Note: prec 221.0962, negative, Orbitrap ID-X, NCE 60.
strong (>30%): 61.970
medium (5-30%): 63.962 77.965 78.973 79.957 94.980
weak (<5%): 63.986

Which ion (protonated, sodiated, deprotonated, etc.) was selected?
[M-H]-
State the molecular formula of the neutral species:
C8H18N2O3S
Candidate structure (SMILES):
CCCCS(=N)(=O)CCC(N)C(=O)O
